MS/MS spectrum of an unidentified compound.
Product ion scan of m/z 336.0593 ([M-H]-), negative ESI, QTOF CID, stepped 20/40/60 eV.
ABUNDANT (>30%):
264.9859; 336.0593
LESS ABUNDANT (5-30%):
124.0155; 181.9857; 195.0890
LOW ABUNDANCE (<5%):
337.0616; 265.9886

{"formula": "C13H15N5O2S2", "smiles": "O=C(CNC(=O)N1CCCC1)Nc1nnc(-c2ccsc2)s1"}
